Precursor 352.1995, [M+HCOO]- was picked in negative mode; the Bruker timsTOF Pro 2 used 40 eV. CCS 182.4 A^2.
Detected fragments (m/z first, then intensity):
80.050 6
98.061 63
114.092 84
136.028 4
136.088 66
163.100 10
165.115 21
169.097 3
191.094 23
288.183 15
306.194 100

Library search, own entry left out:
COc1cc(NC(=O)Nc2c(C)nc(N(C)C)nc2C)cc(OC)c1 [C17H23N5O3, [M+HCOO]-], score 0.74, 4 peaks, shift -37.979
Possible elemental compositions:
C15H25N5O2 (+1.5 ppm), C12H29N5O2S (-9.4 ppm), C13H24F3N5 (+9.5 ppm); 9 CHNOPSFCl formulas within 10 ppm
Which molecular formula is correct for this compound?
C15H25N5O2
Major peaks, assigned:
306.194 C15H24N5O2-; 288.183 C15H22N5O-; 191.094 C9H11N4O-; 165.115 C8H13N4-; 163.100 C8H11N4-; 136.088 C7H10N3-; 114.092 C6H12NO-; 98.061 C5H8NO-
Which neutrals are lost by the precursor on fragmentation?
CH2O2 (formic acid from the adduct) to 306.194
Functional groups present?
alcohol; urea; piperidine
What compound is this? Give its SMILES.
CC1(O)CCCN(C(=O)NCc2nnc3n2CCCCC3)C1
